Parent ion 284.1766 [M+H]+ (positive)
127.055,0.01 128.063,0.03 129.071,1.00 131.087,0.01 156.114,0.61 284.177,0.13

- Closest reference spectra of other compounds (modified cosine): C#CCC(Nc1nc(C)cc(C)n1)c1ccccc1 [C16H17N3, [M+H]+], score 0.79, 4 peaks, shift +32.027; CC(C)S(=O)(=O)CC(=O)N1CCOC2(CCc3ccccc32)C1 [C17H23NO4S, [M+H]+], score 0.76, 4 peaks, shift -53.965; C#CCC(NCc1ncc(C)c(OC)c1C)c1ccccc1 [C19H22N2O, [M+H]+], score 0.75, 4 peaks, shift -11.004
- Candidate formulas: C9H23ClFN7 (+2.0 ppm), C17H21N3O (+3.0 ppm), C12H27FNO3P (-6.8 ppm), C13H27ClFNO2 (-7.5 ppm); 14 CHNOPSFCl formulas within 10 ppm
- Molecular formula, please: C17H21N3O
- Which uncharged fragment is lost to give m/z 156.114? C10H8
- Groups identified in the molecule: tertiary amine; benzene ring; pyrrolidine
- Proposed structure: n1oc(C(C)(C)C)nc1CN1C2CCC1c1ccccc12
- Best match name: 11-[(5-tert-butyl-1,2,4-oxadiazol-3-yl)methyl]-11-azatricyclo[6.2.1.0,2,7]undeca-2,4,6-triene
- MS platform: Bruker timsTOF Pro 2
- Energy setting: 20 eV
- Collision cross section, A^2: 173.3
